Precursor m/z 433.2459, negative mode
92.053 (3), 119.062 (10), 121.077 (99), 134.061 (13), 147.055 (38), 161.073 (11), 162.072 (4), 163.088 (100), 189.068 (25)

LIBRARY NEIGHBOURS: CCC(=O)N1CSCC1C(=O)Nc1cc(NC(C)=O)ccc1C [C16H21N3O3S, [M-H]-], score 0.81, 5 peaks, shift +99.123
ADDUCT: [M+HCOO]-
CANDIDATE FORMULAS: C21H32N4O3 (+0.7 ppm), C16H35F3N4OS (-1.7 ppm), C17H36F3N2O2P (+2.7 ppm), C21H32F4N2 (-6.3 ppm), C13H33FN6O6 (+8.1 ppm); 33 CHNOPSFCl formulas within 10 ppm
FORMULA: C21H32N4O3
FRAGMENTS: 163.088 C9H11N2O-; 147.055 C8H7N2O-; 121.077 C7H9N2-
SMILES: CC(=O)Nc1cccc(CNC(=O)NCC2(N3CCOCC3)CCCCC2)c1
INSTRUMENT: Bruker timsTOF Pro 2
COLLISION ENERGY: 60 eV
CCS: 203.0
